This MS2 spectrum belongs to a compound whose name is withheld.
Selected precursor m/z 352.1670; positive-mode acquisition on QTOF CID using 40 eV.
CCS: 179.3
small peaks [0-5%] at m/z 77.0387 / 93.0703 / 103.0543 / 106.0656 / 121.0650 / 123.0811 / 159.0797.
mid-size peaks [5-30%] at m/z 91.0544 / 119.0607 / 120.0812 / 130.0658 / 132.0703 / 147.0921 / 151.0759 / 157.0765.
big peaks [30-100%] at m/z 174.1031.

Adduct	[M+H]+
Formula	C20H21N3O3
Smiles	COc1cccc(OC)c1CC(=O)Nc1c(C)cnn1-c1ccccc1
